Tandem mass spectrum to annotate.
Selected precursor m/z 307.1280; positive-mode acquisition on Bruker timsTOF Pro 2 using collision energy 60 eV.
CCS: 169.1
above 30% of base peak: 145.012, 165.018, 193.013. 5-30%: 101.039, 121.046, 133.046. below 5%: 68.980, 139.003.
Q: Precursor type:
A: [M+H]+
Q: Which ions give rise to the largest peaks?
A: 193.013 C10H6FOS+; 165.018 C9H6FS+
Q: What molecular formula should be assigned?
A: C16H19FN2OS
Q: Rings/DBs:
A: 8
Q: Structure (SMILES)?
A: Cc1c(C(=O)N2CCC(N)CC2C)sc2cccc(F)c12
